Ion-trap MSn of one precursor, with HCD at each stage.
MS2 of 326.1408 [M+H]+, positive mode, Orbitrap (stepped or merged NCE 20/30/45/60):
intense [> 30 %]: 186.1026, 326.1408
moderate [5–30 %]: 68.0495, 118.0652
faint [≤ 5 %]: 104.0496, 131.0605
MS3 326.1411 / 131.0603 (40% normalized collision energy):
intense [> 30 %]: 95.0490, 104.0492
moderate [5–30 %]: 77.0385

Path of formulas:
C17H17FN5O+, minus C9H10FN3O gives C8H7N2+
Q: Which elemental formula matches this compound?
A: C17H16FN5O
Q: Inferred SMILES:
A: Cn1c(CCNC(=O)c2ccc(F)cn2)nnc1-c1ccccc1
